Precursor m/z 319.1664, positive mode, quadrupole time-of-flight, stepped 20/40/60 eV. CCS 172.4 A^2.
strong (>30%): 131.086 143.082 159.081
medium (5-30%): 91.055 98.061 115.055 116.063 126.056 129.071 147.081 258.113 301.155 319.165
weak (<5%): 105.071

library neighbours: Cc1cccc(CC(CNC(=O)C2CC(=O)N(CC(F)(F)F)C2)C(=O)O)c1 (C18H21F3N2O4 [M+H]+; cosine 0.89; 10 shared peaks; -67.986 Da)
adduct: [M+H]+
neutral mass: 318.1580
formula: C17H22N2O4
fragments: 159.081 C11H11O+; 143.082 C6H11N2O2+; 131.086 C10H11+
name: 3-[(1-methyl-5-oxopyrrolidin-3-yl)formamido]-2-[(3-methylphenyl)methyl]propanoic acid
smiles: Cc1cccc(CC(CNC(=O)C2CC(=O)N(C)C2)C(=O)O)c1
